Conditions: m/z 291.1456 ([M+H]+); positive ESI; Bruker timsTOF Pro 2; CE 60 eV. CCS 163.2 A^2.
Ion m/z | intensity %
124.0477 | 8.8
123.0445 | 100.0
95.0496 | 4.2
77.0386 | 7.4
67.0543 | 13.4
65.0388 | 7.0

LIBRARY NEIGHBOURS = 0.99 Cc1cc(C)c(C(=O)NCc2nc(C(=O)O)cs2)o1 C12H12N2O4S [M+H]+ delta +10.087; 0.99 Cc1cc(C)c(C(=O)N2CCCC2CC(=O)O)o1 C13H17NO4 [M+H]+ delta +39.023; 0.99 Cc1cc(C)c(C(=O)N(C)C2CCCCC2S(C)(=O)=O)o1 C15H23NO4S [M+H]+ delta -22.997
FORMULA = C14H18N4O3
FRAGMENTS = 123.0445 C7H7O2+, 95.0496 C6H7O+, 77.0386 C6H5+, 67.0543 C5H7+, 65.0388 C5H5+
GROUPS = amide; alcohol; pyrrolidine; furan
SMILES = Cc1cc(C)c(C(=O)N2CCC(O)(Cn3ccnn3)C2)o1
